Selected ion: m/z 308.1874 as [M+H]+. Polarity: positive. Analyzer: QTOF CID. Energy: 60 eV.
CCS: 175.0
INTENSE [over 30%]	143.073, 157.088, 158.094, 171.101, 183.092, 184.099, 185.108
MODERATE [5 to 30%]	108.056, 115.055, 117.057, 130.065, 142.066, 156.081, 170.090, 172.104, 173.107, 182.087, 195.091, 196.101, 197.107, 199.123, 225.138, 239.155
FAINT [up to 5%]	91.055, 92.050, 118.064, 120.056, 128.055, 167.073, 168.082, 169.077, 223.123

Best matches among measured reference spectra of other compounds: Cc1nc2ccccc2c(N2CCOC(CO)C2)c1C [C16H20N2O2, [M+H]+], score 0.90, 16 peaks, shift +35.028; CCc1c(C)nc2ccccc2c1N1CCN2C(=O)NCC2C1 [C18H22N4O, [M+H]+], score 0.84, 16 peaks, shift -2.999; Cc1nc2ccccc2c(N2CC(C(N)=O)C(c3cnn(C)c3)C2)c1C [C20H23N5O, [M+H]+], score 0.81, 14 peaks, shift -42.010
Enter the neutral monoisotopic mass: 307.1797
Possible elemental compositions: C18H21N5 (+1.4 ppm), C10H25N7O2S (+3.5 ppm), C17H25NO4 (+5.7 ppm); 16 CHNOPSFCl formulas within 10 ppm
Provide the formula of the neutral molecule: C18H21N5
Interpreted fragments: 197.107 C13H13N2+; 185.108 C12H13N2+; 184.099 C12H12N2+; 183.092 C12H11N2+; 173.107 C11H13N2+; 157.088 C11H11N+; 156.081 C11H10N+; 143.073 C10H9N+
Enter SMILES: Cc1nc2ccccc2c(N2CCC(c3nnc[nH]3)CC2)c1C
